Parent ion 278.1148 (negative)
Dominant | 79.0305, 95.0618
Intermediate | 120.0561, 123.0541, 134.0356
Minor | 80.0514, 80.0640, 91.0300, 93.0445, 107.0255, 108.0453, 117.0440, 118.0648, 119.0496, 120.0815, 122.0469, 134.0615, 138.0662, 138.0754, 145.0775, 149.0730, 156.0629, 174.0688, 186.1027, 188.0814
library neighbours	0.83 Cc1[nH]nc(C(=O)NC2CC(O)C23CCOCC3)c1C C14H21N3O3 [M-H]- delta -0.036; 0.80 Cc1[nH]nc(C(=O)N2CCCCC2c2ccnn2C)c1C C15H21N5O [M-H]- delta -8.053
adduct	[M-H]-
formula	C13H17N3O4
smiles	Cc1n[nH]c(C(=O)N2CC3COCC3(C(=O)O)C2)c1C
instrument	Bruker timsTOF Pro 2
collision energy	60 eV
ccs	165.0
